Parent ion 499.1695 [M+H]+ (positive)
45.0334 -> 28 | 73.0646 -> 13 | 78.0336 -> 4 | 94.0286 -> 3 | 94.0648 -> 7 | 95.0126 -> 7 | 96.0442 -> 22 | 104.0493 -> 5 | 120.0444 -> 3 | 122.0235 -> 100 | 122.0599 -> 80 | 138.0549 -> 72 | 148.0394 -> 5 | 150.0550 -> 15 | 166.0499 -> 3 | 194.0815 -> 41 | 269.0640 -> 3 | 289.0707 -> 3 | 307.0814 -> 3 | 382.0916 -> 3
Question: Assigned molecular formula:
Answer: C24H21F3N6O3
Question: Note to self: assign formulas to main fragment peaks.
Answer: 194.0815 C10H12NO3+, 150.0550 C8H8NO2+, 138.0549 C7H8NO2+, 122.0599 C7H8NO+, 122.0235 C6H4NO2+, 96.0442 C5H6NO+, 73.0646 C4H9O+, 45.0334 C2H5O+
Question: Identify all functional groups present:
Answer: amide; pyridine; pyrazole; trifluoromethyl
Question: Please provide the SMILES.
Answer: CCOCCn1cc(C(=O)Nc2ccc(-n3nc(-c4cccnc4)cc3C(F)(F)F)cn2)ccc1=O
Question: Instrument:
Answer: Orbitrap ID-X
Question: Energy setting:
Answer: NCE 60
